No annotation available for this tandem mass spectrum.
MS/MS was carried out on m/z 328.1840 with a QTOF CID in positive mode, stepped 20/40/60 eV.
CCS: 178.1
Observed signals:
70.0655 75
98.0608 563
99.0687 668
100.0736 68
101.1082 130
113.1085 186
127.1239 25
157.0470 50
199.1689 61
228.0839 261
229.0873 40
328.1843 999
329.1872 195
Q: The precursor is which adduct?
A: [M+H]+
Q: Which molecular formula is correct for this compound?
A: C16H23F2N3O2
Q: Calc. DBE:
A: 6
Q: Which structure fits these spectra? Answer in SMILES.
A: CC(Oc1ccc(F)c(F)c1)C(=O)NCCN1CCN(C)CC1
